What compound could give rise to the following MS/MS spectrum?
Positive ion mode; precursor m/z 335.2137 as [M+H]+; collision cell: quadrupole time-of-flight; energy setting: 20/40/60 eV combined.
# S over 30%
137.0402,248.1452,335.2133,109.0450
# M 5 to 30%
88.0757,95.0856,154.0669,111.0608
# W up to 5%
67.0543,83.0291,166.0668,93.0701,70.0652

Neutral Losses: C4H9NO (morpholine) to 248.1452
Formula: C19H27FN2O2
Smiles: Cc1ccc(C(=O)NCC2(N3CCOCC3)CCCCC2)cc1F
